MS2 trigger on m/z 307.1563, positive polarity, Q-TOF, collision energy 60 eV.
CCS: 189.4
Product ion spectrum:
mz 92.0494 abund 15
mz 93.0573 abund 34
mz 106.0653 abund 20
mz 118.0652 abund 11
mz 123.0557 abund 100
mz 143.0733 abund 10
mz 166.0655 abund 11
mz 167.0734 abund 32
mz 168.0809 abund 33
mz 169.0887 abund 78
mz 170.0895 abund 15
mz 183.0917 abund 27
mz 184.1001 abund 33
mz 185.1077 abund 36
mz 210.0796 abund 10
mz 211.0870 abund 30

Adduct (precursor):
[M+H]+
Neutral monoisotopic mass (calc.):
306.1481
What's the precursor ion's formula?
C18H19N4O+
Which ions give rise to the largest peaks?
185.1077 C12H13N2+, 169.0887 C12H11N+, 123.0557 C6H7N2O+
Calculated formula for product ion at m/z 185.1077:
C12H13N2+
Neutral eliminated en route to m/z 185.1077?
C6H6N2O
Determine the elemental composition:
C18H18N4O
Ring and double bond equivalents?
12
Which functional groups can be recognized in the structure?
amide; benzene ring; pyridine; pyrazole
Resolved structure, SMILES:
Cc1[nH]nc(C(=O)Nc2ccc(Cc3ccncc3)cc2)c1C
